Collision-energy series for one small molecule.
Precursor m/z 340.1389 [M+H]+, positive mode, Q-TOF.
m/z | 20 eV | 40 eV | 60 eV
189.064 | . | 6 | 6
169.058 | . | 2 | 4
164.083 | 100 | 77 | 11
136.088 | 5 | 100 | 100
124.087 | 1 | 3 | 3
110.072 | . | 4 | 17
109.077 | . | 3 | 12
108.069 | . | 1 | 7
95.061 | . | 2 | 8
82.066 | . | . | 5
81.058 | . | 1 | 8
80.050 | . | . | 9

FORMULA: C15H16F3N5O
SMILES: C(C(=O)N(C)c1ccc(C)nn1)n1nc(C(F)(F)F)c2c1CCC2
